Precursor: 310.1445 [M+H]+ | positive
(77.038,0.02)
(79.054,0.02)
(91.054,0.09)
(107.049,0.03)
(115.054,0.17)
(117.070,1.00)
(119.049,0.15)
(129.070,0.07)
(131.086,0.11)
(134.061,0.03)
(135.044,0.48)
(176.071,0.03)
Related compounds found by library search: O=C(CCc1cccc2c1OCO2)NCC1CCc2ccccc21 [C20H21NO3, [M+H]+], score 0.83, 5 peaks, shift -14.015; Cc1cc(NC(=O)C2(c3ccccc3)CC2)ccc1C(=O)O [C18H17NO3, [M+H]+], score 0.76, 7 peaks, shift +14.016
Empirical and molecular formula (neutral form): C19H19NO3
Fragment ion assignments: 135.044 C8H7O2+, 117.070 C9H9+, 115.054 C9H7+
Informative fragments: 91.054 = benzyl/tropylium; 77.038 = phenyl
Can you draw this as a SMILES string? O=C(CC1CCc2ccccc21)NCc1cccc(C(=O)O)c1
Assigned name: 3-{[2-(2,3-dihydro-1H-inden-1-yl)acetamido]methyl}benzoic acid
Instrument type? Bruker timsTOF Pro 2
Which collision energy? 40 eV
CCS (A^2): 173.6
